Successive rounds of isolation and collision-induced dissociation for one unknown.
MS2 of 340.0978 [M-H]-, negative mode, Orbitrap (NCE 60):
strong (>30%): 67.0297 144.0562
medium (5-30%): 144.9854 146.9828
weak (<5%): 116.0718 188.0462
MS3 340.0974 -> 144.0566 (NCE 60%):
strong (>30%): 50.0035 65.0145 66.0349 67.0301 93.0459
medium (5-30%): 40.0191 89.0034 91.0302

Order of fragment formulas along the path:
C17H15ClN5O- -(C9H9ClN2O)-> C8H6N3-
Formula	C17H16ClN5O
Smiles	O=C(NCc1cccc(Cl)c1)NCc1ccnc(-n2ccnc2)c1
